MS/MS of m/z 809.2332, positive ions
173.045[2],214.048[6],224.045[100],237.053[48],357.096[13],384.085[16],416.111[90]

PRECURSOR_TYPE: [2M+Na]+
State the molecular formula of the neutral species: C22H19NO6
Annotate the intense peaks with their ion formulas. 416.111 C22H19NNaO6+, 384.085 C21H15NNaO5+, 237.053 C13H10NaO3+, 214.048 C10H9NNaO3+
What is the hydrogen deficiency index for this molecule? 14
Suggested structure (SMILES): COC(=O)c1ccc2ccccc2c1OCC(=O)Nc1ccc2c(c1)OCCO2
Instrument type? Bruker timsTOF Pro 2
Energy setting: 60 eV
CCS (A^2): 282.3
